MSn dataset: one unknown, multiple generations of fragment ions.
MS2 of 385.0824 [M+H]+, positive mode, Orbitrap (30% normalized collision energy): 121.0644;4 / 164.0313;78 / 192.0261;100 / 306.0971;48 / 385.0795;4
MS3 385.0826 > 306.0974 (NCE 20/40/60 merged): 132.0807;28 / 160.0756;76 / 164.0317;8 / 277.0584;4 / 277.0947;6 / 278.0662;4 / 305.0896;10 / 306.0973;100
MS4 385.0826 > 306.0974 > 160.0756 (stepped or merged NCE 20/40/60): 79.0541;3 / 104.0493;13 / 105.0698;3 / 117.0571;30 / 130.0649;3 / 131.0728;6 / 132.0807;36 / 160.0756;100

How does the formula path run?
C17H16F3N2O3S+ -(CH3O2S)-> C16H13F3N2O+ -(C6H3F3N)-> C10H10NO+
Elemental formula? C17H15F3N2O3S
Annotated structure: CS(=O)(=O)c1ccc2c(c1)N(C(=O)c1ccc(C(F)(F)F)cn1)CCC2
